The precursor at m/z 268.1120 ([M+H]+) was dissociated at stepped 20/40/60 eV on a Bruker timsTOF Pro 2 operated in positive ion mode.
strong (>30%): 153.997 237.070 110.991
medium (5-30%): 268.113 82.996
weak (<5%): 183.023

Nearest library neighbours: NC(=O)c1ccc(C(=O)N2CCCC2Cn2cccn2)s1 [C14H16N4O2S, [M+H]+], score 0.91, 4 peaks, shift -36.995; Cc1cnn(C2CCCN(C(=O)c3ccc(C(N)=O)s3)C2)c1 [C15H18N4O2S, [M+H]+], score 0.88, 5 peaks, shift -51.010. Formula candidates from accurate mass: C12H17N3O2S (+2.2 ppm), C11H19ClFNO3 (+3.6 ppm), C9H15F6NO (-4.0 ppm), C9H16ClF2N5 (-5.6 ppm), C13H18NO3P (+8.6 ppm); 19 CHNOPSFCl formulas within 10 ppm. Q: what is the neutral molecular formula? C12H17N3O2S. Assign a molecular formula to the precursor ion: C12H18N3O2S+. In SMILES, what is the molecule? CNC1CCCN(C(=O)c2ccc(C(N)=O)s2)C1. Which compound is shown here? 5-[3-(methylamino)piperidine-1-carbonyl]thiophene-2-carboxamide.
